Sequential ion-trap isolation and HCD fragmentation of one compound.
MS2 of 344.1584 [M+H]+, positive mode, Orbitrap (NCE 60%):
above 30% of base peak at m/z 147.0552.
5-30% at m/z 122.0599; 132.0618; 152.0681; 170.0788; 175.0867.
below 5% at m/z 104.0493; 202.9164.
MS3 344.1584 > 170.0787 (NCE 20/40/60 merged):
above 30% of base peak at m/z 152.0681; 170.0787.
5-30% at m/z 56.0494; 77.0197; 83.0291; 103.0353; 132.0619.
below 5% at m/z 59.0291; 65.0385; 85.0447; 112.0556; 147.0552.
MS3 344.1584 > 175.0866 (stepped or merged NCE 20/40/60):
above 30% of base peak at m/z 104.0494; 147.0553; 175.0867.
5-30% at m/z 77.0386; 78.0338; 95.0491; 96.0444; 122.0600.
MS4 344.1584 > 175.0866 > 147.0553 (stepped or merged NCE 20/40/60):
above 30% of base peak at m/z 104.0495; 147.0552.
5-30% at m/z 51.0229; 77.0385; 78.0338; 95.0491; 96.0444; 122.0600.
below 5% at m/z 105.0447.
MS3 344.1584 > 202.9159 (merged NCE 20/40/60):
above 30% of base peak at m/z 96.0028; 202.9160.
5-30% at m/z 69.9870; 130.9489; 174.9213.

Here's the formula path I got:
C16H21F3N3O2+ -(C10H10N2O)-> C6H11F3NO+
C16H21F3N3O2+ -(C6H10F3NO)-> C10H11N2O+ -(C2H4)-> C8H7N2O+
{"formula": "C16H20F3N3O2", "smiles": "O=C(Nc1ccc(C2CCC2)cn1)N1CCC(O)(C(F)(F)F)CC1"}
